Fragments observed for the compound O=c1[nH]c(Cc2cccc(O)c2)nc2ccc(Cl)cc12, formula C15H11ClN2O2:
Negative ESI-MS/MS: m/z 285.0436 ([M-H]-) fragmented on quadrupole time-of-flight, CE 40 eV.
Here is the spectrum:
132.046 <1.00>,
285.044 <0.53>,
151.007 <0.19>,
149.999 <0.07>,
131.038 <0.06>,
243.033 <0.05>,
217.017 <0.05>,
193.018 <0.04>,
249.066 <0.04>,
192.009 <0.02>
CCS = 166.7
